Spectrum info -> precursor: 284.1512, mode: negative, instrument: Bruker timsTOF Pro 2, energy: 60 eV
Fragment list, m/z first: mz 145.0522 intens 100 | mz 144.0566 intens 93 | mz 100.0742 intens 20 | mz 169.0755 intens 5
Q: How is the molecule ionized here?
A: [M-H]-
Q: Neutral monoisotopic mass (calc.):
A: 285.1590
Q: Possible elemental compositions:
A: C11H24FNO6 (-1.0 ppm), C15H19N5O (-1.7 ppm), C15H24FNOS (+7.8 ppm); 14 CHNOPSFCl formulas within 10 ppm
Q: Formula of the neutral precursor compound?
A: C15H19N5O
Q: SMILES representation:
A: CC(C)C(=O)N1CCC(Nc2ccc3nccnc3n2)C1
